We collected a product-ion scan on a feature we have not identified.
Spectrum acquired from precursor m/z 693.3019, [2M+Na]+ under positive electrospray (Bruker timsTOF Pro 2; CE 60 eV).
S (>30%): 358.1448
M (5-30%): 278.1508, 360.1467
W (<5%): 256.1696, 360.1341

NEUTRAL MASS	335.1555
PRECURSOR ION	C36H50N2NaO6S2+
FRAGMENTS	358.1448 C18H25NNaO3S+, 278.1508 C17H21NNaO+, 256.1696 C17H22NO+
FORMULA	C18H25NO3S
RDBE	7
GROUPS	amide, sulfone, benzene ring
SMILES	CS(=O)(=O)C1CCCC(NC(=O)C2CCCc3ccccc32)C1
